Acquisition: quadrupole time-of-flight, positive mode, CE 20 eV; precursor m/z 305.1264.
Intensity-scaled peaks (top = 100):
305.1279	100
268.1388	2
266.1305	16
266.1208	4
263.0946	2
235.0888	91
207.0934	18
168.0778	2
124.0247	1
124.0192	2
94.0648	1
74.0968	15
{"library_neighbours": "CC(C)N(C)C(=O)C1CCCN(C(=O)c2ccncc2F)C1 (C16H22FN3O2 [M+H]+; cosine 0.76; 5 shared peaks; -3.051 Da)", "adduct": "[M+Na]+", "candidate_formulas": "C9H20ClFN6O (+0.2 ppm), C14H19FN2O3 (-2.8 ppm), C12H19ClN6 (+4.3 ppm), C7H19FN8OS (-5.2 ppm), C10H23FN4S2 (+8.4 ppm); 24 CHNOPSFCl formulas within 10 ppm", "formula": "C14H19FN2O3", "fragments": "266.1208 C14H17FNO3+, 235.0888 C12H12FN2O2+, 207.0934 C11H12FN2O+, 74.0968 C4H12N+", "smiles": "CC(C)Oc1cccnc1C(=O)N1CCOC(CF)C1"}
